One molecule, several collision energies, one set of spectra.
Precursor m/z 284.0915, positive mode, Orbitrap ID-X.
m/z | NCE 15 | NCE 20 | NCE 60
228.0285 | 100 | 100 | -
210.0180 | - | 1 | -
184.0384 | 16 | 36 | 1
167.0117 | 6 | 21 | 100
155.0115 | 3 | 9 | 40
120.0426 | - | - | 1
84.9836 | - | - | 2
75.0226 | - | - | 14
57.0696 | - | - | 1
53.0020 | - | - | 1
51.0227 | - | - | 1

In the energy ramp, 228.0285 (C7H7ClN5O2+) starts as the base peak and 167.0117 (C6H4ClN4+) ends as it.
PRECURSOR_TYPE: [M+H]+
Chemical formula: C11H14ClN5O2
Structure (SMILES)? CC(C)(C)OC(=O)NCc1nnc2ccc(Cl)nn12
